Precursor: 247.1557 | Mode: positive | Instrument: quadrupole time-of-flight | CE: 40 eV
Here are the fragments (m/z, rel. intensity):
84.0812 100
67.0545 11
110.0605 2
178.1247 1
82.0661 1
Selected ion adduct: [M+H]+. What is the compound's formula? C13H18N4O. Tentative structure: O=C(C1CC=CC1)N1CCCC(n2cncn2)C1.
